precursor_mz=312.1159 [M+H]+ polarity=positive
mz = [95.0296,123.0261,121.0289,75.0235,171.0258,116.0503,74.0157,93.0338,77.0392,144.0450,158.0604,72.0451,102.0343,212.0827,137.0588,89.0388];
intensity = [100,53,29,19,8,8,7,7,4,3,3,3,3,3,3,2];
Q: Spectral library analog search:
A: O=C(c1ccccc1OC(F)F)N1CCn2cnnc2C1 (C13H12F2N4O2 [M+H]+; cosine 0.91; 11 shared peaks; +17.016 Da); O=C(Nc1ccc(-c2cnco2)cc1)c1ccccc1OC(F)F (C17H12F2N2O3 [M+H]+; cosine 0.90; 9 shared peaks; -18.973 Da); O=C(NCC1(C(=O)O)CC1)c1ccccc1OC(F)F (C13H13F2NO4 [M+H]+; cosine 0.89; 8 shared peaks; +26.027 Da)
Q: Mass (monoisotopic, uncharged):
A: 311.1081
Q: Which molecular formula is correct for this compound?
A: C14H15F2N3O3
Q: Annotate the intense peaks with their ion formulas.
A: 171.0258 C8H5F2O2+, 121.0289 C7H5O2+, 95.0296 C6H4F+, 93.0338 C6H5O+
Q: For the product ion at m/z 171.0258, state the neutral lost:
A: C6H11N3O
Q: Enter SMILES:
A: COc1c(NC(=O)c2ccccc2OC(F)F)c(C)nn1C
Q: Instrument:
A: Bruker timsTOF Pro 2
Q: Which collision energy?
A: 60 eV
Q: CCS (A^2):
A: 168.5
